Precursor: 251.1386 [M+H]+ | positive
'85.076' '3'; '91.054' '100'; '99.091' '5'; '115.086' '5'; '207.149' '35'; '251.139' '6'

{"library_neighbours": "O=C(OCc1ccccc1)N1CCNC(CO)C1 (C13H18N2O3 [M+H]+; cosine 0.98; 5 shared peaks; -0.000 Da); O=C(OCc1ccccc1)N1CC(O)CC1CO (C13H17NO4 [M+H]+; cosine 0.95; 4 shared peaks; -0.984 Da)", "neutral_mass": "250.1317", "candidate_formulas": "C11H20F2N2S (-0.8 ppm), C13H18N2O3 (-1.7 ppm), C8H19ClN6O (+1.7 ppm), C7H19N6O2P (+2.5 ppm)", "formula": "C13H18N2O3", "fragments": "207.149 C12H19N2O+, 115.086 C5H11N2O+, 99.091 C5H11N2+, 91.054 C7H7+, 85.076 C4H9N2+", "diagnostic_ions": "91.054 = benzyl/tropylium", "rdbe": "6", "smiles": "O=C(OCc1ccccc1)N1CCNCC1CO", "instrument": "Orbitrap ID-X", "collision_energy": "NCE 20%"}
